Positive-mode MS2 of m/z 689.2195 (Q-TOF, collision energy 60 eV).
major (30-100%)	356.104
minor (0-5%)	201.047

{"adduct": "[2M+Na]+", "neutral_mass": "333.1147", "formula": "C16H19N3O3S", "fragments": "356.104 C16H19N3NaO3S+"}
